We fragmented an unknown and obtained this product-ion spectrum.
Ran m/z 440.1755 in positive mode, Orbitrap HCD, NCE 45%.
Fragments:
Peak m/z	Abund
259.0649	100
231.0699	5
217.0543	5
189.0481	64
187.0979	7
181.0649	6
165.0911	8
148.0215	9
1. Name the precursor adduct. [M+H]+
2. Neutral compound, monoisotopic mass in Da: 439.1678
3. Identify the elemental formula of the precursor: C22H26N5O3S+
4. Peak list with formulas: 259.0649 C12H11N4OS+; 231.0699 C11H11N4S+; 217.0543 C10H9N4S+; 187.0979 C10H11N4+; 165.0911 C10H13O2+
5. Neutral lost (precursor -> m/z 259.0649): C10H15NO2
6. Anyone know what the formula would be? C22H25N5O3S
7. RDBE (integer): 13
8. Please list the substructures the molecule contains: amide, methoxy, aniline nitrogen, thioether, benzene ring
9. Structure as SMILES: COc1ccc(CCNC(=O)CSc2nnc3n2CCN3c2ccccc2)cc1OC
